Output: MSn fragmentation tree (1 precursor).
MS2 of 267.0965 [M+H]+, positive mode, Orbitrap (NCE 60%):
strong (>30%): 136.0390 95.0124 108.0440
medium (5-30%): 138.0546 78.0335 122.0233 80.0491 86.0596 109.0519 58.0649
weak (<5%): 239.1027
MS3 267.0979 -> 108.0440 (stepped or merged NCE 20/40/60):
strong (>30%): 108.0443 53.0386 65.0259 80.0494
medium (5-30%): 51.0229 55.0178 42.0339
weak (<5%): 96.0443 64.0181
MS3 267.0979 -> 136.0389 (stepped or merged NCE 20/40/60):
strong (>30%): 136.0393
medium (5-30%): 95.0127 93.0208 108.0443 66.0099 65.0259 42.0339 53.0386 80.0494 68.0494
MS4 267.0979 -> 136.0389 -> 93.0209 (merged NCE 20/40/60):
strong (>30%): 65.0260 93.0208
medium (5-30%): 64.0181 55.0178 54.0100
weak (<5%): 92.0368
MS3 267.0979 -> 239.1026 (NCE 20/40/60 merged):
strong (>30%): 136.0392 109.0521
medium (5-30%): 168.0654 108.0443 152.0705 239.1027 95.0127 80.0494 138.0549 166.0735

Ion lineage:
C12H15N2O5+ -(C6H9NO4)-> C6H6NO+
C12H15N2O5+ -(C5H9NO3)-> C7H6NO2+ -(C2H3O)-> C5H3NO+
C12H15N2O5+ -(CO)-> C11H15N2O4+
FORMULA: C12H14N2O5
SMILES: O=C(O)C1CN(C(=O)c2ccc(OC)nc2)CCO1
